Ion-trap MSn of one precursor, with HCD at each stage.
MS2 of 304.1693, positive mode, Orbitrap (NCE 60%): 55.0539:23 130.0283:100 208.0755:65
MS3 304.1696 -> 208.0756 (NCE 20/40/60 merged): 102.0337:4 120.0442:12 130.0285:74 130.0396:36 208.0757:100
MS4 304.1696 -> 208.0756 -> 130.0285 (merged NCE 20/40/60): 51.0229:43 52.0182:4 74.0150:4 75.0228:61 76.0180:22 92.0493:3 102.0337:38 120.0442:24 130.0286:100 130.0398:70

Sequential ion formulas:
C21H22NO+ -(C7H12)-> C14H10NO+ -(C6H6)-> C8H4NO+
Question: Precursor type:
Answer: [M+H-H2O]+
Question: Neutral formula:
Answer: C21H23NO2
Question: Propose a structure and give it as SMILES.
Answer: CC1CCC(N2C(=O)c3ccccc3C2(O)c2ccccc2)CC1
